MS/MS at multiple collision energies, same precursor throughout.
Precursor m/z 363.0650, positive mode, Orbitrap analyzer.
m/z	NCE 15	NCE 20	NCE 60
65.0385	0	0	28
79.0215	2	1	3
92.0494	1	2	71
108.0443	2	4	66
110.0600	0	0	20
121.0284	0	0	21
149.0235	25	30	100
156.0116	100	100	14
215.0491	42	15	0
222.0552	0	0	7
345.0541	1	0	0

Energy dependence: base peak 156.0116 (C6H6NO2S+) at low CE -> 149.0235 (C8H5O3+) at high CE.
ADDUCT: [M+H]+
FRAGMENTS: 156.0116 C6H6NO2S+, 149.0235 C8H5O3+, 121.0284 C7H5O2+, 92.0494 C6H6N+
FORMULA: C16H14N2O6S
SMILES: c1(S(=O)(=O)NC(C)=O)ccc(NC(=O)c2ccccc2C(=O)O)cc1
NAME: Phthalylsulfacetamide
